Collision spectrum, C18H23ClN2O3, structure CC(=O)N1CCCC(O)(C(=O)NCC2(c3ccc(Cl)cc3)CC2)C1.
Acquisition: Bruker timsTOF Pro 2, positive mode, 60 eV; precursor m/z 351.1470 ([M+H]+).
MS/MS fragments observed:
m/e	Height [%]	Annotation
82.0660	9	C5H8N+
84.0816	15	C5H10N+
100.0763	36	C5H10NO+
101.0393	19	C8H5+
102.0471	36	C8H6+
110.0608	19	C6H8NO+
115.0550	19	C9H7+
125.0160	58	C7H6Cl+
127.0552	8	C10H7+
128.0629	20	C10H8+
129.0710	50	C10H9+
130.0783	57	C10H10+
137.0163	100	C8H6Cl+
153.0348	5	C11H5O+
165.0477	10	C10H10Cl+
Collision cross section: 177.4
